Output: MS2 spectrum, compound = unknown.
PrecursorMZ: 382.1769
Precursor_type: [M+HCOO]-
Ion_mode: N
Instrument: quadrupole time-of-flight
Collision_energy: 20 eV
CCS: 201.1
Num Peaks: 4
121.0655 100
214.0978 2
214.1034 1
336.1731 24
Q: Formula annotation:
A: C17H24FN3O3
Q: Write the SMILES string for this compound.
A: Cc1cccc(C)c1OCCNC(=O)CN1CC(F)CC1C(N)=O
